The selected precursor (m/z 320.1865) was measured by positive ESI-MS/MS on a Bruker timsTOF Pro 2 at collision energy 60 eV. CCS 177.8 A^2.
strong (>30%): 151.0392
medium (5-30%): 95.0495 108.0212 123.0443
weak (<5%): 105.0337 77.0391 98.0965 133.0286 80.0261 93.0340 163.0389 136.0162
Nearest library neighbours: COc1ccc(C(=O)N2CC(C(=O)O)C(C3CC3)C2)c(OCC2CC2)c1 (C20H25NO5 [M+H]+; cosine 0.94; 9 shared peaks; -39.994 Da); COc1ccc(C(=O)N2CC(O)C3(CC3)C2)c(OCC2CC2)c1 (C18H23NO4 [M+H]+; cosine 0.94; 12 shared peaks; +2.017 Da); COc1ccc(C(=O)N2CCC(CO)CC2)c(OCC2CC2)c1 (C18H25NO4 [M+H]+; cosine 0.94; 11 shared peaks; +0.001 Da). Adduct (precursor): [M+H]+. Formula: C18H25NO4. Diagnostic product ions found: 105.0337 = benzoyl; 77.0391 = phenyl. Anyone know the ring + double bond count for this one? 7. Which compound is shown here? 1-[2-(cyclopropylmethoxy)-4-methoxybenzoyl]-4-methylpiperidin-4-ol. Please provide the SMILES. COc1ccc(C(=O)N2CCC(C)(O)CC2)c(OCC2CC2)c1.
